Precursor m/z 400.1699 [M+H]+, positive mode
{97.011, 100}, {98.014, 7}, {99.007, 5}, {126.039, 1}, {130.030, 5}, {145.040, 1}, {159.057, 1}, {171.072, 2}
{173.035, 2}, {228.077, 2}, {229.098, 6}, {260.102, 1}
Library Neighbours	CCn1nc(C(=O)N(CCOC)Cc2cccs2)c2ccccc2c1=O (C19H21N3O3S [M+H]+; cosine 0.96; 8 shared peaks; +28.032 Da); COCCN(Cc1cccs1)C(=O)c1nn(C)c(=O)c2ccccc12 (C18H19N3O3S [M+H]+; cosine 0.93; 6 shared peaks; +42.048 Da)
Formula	C21H25N3O3S
Fragments	229.098 C13H13N2O2+; 130.030 C8H4NO+; 97.011 C5H5S+
Smiles	COCCN(Cc1cccs1)C(=O)c1nn(CC(C)C)c(=O)c2ccccc12
Name	N-(2-methoxyethyl)-3-(2-methylpropyl)-4-oxo-N-[(thiophen-2-yl)methyl]-3,4-dihydrophthalazine-1-carboxamide
Instrument	Bruker timsTOF Pro 2
Collision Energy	40 eV
Ccs	191.2
